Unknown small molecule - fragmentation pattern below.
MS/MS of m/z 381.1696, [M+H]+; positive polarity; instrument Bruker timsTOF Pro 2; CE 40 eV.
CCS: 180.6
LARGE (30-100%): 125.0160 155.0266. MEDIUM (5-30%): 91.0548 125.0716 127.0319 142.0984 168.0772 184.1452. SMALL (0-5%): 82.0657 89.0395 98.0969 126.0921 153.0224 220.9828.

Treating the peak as [M+H]+ leaves a neutral of 381.1696 - 1.0073 = 380.1623 Da.
Elemental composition C18H25ClN4O3 (+2.1 ppm, RDBE 8), picked from 102 formulas within 10 ppm.
The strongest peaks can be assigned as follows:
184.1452 C9H18N3O+, loss of C9H8ClNO2
168.0772 C7H10N3O2+, loss of C11H16ClNO
155.0266 C8H8ClO+, loss of C10H18N4O2
142.0984 C6H12N3O+, loss of C12H14ClNO2
127.0319 C7H8Cl+, loss of C11H18N4O3
125.0716 C6H9N2O+, loss of C12H17ClN2O2
125.0160 C7H6Cl+, loss of C11H20N4O3; chlorobenzyl
Annotated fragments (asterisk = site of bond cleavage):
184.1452 *N1CCC2C(C1)NC(=O)N2C(C)C
168.0772 *C(=O)N1CCC2C(C1)NC(=O)N2*
155.0266 *Cc1cc(Cl)ccc1OC
142.0984 *N1CCC2C(C1)NC(=O)N2*
Correct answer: COc1ccc(Cl)cc1CNC(=O)N1CCC2C(C1)NC(=O)N2C(C)C with formula C18H25ClN4O3
